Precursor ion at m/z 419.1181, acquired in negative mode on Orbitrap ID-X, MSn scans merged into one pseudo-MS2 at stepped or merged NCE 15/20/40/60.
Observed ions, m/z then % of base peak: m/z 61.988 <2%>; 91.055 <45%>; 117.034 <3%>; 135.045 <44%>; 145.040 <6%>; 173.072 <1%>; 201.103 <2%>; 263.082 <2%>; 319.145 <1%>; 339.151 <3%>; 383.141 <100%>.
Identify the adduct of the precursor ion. [M+Cl]-. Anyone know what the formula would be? C21H21FN2O4. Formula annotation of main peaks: 383.141 C21H20FN2O4-; 339.151 C20H20FN2O2-; 135.045 C8H7O2-; 91.055 C7H7-. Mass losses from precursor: ClH (hydrogen chloride) to 383.141. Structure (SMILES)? C1CC(NC(=O)Cc2cccc(C(=O)O)c2)CCN1C(=O)c1ccccc1F.
